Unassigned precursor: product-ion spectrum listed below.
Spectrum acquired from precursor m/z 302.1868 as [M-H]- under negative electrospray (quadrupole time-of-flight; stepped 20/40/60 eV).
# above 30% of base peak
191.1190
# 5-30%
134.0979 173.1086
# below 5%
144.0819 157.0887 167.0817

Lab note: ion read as [M-H]-, so M = 302.1868 + 1.0073 = 303.1941 Da.
Got 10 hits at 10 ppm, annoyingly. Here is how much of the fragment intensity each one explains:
C12H26ClN7 +0.8 ppm, 17%
C17H25N3O2 -2.0 ppm, 96%
C10H22FN9O +3.1 ppm, 94%
C10H25N9S -4.2 ppm, 16%
C13H21N9 +6.9 ppm, 32%
Tied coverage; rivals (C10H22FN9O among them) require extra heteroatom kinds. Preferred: C17H25N3O2, -2.0 ppm, RDBE 7.
Peak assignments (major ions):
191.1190 C11H15N2O-, loss of C6H9NO
173.1086 C11H13N2-, loss of C6H11NO2
157.0887 C11H11N-, loss of C6H13N2O2
144.0819 C10H10N-, loss of C7H14N2O2
134.0979 C9H12N-, loss of C8H12N2O2
Explained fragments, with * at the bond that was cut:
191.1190 *NCC(=O)Nc1c(C)cc(C)cc1C
134.0979 *Nc1c(C)cc(C)cc1C
Output: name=2-[(cyclopentylcarbamoyl)amino]-N-(2,4,6-trimethylphenyl)acetamide; formula=C17H25N3O2; smiles=Cc1cc(C)c(NC(=O)CNC(=O)NC2CCCC2)c(C)c1
